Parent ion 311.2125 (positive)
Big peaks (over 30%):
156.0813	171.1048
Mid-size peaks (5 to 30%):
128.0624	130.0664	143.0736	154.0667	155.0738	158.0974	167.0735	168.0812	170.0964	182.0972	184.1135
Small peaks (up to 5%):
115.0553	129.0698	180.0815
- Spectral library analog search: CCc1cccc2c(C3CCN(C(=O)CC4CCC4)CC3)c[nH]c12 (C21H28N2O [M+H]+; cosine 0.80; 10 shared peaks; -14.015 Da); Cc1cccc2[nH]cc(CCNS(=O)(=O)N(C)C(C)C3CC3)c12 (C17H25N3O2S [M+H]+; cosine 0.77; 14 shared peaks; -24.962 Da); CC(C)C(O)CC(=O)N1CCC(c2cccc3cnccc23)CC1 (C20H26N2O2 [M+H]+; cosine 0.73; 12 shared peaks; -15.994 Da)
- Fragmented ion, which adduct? [M+H]+
- Anyone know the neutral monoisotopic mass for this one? 310.2045
- Which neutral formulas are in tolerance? C20H26N2O (+2.3 ppm), C18H31O2P (-3.0 ppm), C15H32FO3P (-6.7 ppm), C17H30N2OS (-8.6 ppm), C14H31ClN2O3 (+9.4 ppm); 17 CHNOPSFCl formulas within 10 ppm
- Formula: C20H26N2O
- Formula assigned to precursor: C20H27N2O+
- Which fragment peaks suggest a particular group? 130.0664 = indolylmethyl (quinolinium)
- Predicted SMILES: CCc1cccc2c(C3CCN(C(=O)C4(C)CC4)CC3)c[nH]c12
- MS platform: Bruker timsTOF Pro 2
- CE: 60 eV
- Collision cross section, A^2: 184.3
